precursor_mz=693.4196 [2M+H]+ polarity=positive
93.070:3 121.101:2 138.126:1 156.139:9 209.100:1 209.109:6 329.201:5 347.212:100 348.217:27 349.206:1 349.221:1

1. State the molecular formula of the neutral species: C20H27FN2O2
2. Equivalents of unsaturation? 8
3. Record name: 3-{7,7-dimethyl-6-oxaspiro[3.4]octan-2-yl}-1-[(1r,3r)-3-(3-fluorophenyl)cyclobutyl]urea
4. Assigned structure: CC1(C)CC2(CO1)CC(NC(=O)NC1CC(c3cccc(F)c3)C1)C2
5. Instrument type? Bruker timsTOF Pro 2
6. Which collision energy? 40 eV
7. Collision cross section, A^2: 285.7
